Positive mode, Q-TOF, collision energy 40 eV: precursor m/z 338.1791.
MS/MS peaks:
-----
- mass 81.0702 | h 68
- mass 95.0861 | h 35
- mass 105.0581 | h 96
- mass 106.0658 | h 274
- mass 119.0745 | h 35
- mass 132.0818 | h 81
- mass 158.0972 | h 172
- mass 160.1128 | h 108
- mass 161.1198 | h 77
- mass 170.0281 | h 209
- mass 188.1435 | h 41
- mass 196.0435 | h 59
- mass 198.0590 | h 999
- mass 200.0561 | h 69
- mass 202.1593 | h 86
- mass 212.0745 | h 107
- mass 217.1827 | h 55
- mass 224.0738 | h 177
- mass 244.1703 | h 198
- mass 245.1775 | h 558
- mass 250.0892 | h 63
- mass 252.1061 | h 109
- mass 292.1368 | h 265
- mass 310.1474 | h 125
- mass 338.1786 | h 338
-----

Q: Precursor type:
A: [M+H]+
Q: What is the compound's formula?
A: C18H27NO3S
Q: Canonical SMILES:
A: CCS(=O)(=O)c1ccc(N2CCC(C3CCOCC3)CC2)cc1
